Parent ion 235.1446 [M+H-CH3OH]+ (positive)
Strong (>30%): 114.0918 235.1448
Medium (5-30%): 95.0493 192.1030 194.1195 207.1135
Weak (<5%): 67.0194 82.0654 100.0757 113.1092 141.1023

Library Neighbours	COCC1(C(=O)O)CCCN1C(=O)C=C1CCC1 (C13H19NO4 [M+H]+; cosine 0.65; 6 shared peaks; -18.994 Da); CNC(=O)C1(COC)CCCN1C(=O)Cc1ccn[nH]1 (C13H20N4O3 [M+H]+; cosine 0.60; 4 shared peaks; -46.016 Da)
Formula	C14H22N2O3
Precursor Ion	C13H19N2O2+
Fragments	207.1135 C11H15N2O2+; 114.0918 C6H12NO+; 95.0493 C6H7O+
Smiles	CNC(=O)C1(COC)CCCN1C(=O)C=C1CCC1
Name	1-(2-cyclobutylideneacetyl)-2-(methoxymethyl)-N-methylpyrrolidine-2-carboxamide
Instrument	Bruker timsTOF Pro 2
Collision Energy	20 eV
Ccs	153.3
